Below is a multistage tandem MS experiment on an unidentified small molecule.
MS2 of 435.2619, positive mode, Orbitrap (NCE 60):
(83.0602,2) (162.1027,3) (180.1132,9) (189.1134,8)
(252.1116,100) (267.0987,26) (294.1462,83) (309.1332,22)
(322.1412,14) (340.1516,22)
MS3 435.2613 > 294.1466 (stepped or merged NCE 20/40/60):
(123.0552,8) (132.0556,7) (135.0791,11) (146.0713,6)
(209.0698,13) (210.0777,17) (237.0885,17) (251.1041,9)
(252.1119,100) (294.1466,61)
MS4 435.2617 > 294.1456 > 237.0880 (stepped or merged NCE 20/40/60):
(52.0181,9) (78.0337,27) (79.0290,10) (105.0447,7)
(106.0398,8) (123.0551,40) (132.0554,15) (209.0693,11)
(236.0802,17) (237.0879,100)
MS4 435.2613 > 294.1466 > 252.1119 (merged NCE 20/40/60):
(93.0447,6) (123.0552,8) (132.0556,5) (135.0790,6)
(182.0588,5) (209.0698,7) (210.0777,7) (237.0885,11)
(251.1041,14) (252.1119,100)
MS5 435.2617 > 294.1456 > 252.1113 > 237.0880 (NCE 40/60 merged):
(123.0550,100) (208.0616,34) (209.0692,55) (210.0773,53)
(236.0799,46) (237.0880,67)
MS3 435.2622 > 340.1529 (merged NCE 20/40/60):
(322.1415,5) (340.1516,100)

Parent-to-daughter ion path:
C23H31N8O+ -(C8H15NO)-> C15H16N7+ -(C3H7N)-> C12H9N6+
C23H31N8O+ -(C8H15NO)-> C15H16N7+ -(C2H4N)-> C13H12N6+ -(CH3)-> C12H9N6+
adduct: [M+H]+
formula: C23H30N8O
class: Piperazines
smiles: CN(C)C(=O)c1cc2cnc(Nc3ccc(N4CCNCC4)cn3)nc2n1C1CCCC1
name: Ribociclib
